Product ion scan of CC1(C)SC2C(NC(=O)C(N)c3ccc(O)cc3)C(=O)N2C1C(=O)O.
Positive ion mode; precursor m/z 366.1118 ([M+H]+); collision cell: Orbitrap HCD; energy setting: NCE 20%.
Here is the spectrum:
114.0007:100[C4H4NOS+] 208.0426:34[C10H10NO2S+] 160.0426:23[C6H10NO2S+] 211.0713:13[C9H11N2O4+] 70.0650:8[C4H8N+] 190.0498:7[C10H8NO3+] 180.0477:7 234.0219:6[C11H8NO3S+] 349.0846:4[C16H17N2O5S+] 321.0900:3[C15H17N2O4S+] 134.0600:3[C8H8NO+] 193.0607:2[C9H9N2O3+]
